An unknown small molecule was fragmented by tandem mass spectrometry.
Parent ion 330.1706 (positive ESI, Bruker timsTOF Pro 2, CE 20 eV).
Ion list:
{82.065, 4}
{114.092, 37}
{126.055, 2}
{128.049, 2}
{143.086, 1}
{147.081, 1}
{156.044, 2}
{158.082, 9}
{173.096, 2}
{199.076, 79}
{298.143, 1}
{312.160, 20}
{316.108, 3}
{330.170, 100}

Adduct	[M+H]+
Formula	C19H23NO4
Smiles	CCc1ccc(-c2ccc(C(=O)N3CC(OC)CC3CO)o2)cc1
